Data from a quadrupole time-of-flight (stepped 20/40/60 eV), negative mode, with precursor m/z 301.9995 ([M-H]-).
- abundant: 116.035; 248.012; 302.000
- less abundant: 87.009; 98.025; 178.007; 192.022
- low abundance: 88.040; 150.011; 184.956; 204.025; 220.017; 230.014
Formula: C12H11Cl2NO4
Smiles: c1(CC(=O)N2CC(O)(C(=O)O)C2)c(Cl)cccc1Cl
